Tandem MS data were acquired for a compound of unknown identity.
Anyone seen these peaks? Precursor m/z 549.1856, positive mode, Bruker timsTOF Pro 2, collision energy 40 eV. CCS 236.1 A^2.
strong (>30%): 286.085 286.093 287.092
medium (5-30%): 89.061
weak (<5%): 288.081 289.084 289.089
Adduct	[2M+Na]+
Formula	C14H17NO2S
Smiles	O=C(NCC1CCSC1)C1Cc2ccccc2O1
